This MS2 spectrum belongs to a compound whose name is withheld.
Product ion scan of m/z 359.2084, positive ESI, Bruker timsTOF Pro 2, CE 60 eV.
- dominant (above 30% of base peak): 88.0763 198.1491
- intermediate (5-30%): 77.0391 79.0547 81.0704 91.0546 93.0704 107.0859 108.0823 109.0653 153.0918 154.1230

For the [M+H]+ case the neutral comes to 359.2084 - 1.0073 = 358.2011 Da.
Formula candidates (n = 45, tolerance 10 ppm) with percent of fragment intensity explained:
C16H27FN4O4 -1.4 ppm, 100%
C19H26N4O3 +1.8 ppm, 98%
C17H31N2O4P -2.8 ppm, 100%
Rather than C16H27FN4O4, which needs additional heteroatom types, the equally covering C19H26N4O3 is selected (+1.8 ppm, RDBE 9).
Can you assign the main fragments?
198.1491 C11H20NO2+, loss of C8H7N3O
154.1230 C9H16NO+, loss of C10H11N3O2
109.0653 C7H9O+, loss of C12H18N4O2
93.0704 C7H9+, loss of C12H18N4O3
91.0546 C7H7+, loss of C12H20N4O3
88.0763 C4H10NO+, loss of C15H17N3O2
81.0704 C6H9+, loss of C13H18N4O3
79.0547 C6H7+, loss of C13H20N4O3
77.0391 C6H5+, loss of C13H22N4O3
Pieces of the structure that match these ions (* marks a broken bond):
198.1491 *CN1CC2(CCOCC2)CCC1CO
154.1230 *C1CCC2(CCOCC2)CN1*
The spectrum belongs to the C19H26N4O3 compound Cc1ccnc(-c2noc(CN3CC4(CCOCC4)CCC3CO)n2)c1.
